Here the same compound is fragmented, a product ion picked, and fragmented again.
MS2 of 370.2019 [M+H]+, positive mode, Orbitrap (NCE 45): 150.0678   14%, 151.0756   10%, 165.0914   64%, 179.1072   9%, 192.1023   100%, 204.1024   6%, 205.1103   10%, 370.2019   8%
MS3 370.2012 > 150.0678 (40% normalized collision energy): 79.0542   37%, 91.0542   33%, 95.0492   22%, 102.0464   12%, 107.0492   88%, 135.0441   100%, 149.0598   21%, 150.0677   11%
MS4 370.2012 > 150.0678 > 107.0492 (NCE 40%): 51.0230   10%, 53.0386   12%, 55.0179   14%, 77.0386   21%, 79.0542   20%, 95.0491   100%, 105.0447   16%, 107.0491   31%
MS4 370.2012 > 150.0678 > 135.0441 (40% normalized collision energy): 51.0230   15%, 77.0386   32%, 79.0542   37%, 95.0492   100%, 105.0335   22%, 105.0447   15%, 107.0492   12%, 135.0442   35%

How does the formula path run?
C22H28NO4+ -(C13H18NO2)-> C9H10O2+ -(C2H3O)-> C7H7O+
C22H28NO4+ -(C13H18NO2)-> C9H10O2+ -(CH3)-> C8H7O2+
FORMULA: C22H27NO4
CLASS: Alkaloids and derivatives / Protoberberine alkaloids and derivatives
SMILES: c1c2c(cc(OC)c1OC)C1C(C)c3ccc(OC)c(OC)c3CN1CC2
NAME: Corydaline
